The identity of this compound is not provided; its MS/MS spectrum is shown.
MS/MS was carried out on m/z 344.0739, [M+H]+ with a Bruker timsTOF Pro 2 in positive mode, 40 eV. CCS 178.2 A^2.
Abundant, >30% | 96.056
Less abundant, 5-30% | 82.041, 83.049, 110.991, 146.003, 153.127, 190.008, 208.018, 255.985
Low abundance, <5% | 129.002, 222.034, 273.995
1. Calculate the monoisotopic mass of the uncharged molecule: 343.0660
2. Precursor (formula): C13H18N3O4S2+
3. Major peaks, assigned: 255.985 C8H6N3O3S2+; 146.003 C3H4N3O2S+; 110.991 C5H3OS+; 96.056 C4H6N3+; 82.041 C3H4N3+
4. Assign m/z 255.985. C8H6N3O3S2+
5. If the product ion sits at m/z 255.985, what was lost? C5H12O
6. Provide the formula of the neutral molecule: C13H17N3O4S2
7. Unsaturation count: 7
8. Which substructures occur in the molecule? carboxylic acid, aniline nitrogen, sulfonamide, thiophene, pyrazole
9. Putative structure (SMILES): O=C(O)c1csc(S(=O)(=O)Nc2ccn(CCC(C)C)n2)c1
